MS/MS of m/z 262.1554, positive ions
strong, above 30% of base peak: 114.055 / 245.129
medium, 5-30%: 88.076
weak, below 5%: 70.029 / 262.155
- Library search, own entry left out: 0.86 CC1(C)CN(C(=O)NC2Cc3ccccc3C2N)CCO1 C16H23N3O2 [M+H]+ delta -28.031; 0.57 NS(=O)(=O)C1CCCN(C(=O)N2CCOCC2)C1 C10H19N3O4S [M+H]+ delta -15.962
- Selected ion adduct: [M+H]+
- Formulas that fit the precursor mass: C7H19N9S (-1.1 ppm), C14H19N3O2 (+1.5 ppm), C11H20FN3O3 (-2.9 ppm), C9H20ClN7 (+4.8 ppm), C12H24NO3P (-4.8 ppm)
- Which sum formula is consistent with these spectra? C14H19N3O2
- Report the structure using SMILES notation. NC1c2ccccc2CC1NC(=O)N1CCOCC1
- Instrument: Orbitrap ID-X
- CE: 20% (normalized)
